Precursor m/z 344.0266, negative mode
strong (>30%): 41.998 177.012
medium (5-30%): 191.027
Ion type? [M-H]-. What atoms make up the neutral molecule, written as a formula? C16H12ClN3O2S. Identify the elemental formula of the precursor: C16H11ClN3O2S-. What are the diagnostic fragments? 41.998 = cyanate. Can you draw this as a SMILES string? O=C(Cn1cnc(-c2cccs2)cc1=O)Nc1ccccc1Cl. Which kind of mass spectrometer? Orbitrap ID-X. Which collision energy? NCE 60%.
